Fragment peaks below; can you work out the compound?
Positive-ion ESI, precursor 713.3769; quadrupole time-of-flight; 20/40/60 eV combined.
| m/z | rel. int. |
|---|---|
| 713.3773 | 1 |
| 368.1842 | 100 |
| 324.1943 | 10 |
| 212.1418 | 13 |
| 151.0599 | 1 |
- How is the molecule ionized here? [2M+Na]+
- What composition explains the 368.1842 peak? C20H27NNaO4+
- Which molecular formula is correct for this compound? C20H27NO4
- Predicted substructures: carboxylic acid; amide; benzene ring
- Assigned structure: CC1(C)CCc2ccccc2C(NC(=O)C2(C(=O)O)CCOCC2)C1
- Which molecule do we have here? 4-({7,7-dimethyl-6,7,8,9-tetrahydro-5H-benzo[7]annulen-5-yl}carbamoyl)oxane-4-carboxylic acid
